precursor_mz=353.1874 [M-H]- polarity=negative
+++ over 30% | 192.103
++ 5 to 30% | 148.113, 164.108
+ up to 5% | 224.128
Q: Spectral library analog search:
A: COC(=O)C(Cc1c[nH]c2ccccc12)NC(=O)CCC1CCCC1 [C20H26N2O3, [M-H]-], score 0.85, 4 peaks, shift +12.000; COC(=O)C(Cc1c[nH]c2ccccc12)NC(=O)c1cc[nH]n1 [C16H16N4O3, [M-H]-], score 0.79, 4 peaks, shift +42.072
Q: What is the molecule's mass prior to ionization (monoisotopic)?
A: 354.1943
Q: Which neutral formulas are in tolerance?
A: C21H26N2O3 (+0.9 ppm), C15H32Cl2N4O (-1.8 ppm), C21H29ClF2 (+5.9 ppm), C15H31ClN2O5 (+7.1 ppm), C9H23F5N8O (+9.0 ppm); 45 CHNOPSFCl formulas within 10 ppm
Q: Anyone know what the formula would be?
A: C21H26N2O3
Q: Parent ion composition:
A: C21H25N2O3-
Q: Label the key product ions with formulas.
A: 192.103 C11H14NO2-; 164.108 C10H14NO-; 148.113 C10H14N-
Q: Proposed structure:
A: COC(=O)C(Cc1c[nH]c2ccccc12)NC(=O)CC1CC2CCC1C2
Q: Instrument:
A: Bruker timsTOF Pro 2
Q: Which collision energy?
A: 40 eV
Q: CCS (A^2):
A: 184.1
